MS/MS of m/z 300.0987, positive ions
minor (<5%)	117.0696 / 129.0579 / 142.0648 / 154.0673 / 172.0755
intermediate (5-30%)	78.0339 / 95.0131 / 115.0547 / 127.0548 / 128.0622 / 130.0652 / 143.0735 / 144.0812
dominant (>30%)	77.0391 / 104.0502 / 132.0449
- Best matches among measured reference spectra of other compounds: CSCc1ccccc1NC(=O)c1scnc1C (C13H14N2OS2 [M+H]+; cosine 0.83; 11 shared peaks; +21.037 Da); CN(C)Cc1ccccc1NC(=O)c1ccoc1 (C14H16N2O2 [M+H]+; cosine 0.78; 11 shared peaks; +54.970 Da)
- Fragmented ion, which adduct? [M+H]+
- Monoisotopic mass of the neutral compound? 299.0906
- Which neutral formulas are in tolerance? C15H13N3O4 (+2.7 ppm), C13H18NO5P (-2.8 ppm), C11H17F3NO3P (+5.4 ppm), C10H19F2N3OS2 (-7.8 ppm); 38 CHNOPSFCl formulas within 10 ppm
- Formula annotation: C15H13N3O4
- For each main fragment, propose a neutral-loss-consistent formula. 143.0735 C10H9N+, 132.0449 C8H6NO+, 104.0502 C7H6N+, 95.0131 C5H3O2+, 77.0391 C6H5+
- Please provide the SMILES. O=C(Nc1cccc(CN2C(=O)CNC2=O)c1)c1ccco1
- Which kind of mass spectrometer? Bruker timsTOF Pro 2
- Which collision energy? 60 eV
- Collision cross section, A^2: 163.3
